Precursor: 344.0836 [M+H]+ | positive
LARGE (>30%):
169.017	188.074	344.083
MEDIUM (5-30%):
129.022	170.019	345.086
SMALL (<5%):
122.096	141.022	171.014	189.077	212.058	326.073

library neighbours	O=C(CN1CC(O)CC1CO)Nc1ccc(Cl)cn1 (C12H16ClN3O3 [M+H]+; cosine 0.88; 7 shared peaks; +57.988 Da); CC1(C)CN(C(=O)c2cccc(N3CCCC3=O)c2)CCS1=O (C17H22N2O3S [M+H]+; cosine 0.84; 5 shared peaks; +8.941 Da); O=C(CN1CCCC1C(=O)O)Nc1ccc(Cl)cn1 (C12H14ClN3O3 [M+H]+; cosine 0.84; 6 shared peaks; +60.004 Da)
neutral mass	343.0757
formula	C14H18ClN3O3S
precursor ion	C14H19ClN3O3S+
fragments	188.074 C8H14NO2S+; 169.017 C7H6ClN2O+; 129.022 C5H6ClN2+
smiles	O=C(CN1CCS(=O)(=O)CC1C1CC1)Nc1ccc(Cl)cn1
instrument	Bruker timsTOF Pro 2
collision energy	20 eV
ccs	176.5
